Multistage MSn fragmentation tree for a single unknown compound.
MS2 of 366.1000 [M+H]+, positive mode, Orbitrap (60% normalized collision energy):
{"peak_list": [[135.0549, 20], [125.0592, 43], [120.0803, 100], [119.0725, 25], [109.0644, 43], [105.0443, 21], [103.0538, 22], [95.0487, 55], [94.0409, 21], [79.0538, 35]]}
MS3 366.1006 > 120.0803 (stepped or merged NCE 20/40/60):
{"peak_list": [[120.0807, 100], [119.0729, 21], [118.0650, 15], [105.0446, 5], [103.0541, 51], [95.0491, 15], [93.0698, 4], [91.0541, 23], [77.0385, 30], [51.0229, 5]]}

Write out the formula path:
C17H20NO6S+ -(C9H10O6S)-> C8H10N+
Q: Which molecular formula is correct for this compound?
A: C17H19NO6S
Q: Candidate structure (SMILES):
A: COc1ccc(OC)c(S(=O)(=O)NC(Cc2ccccc2)C(=O)O)c1
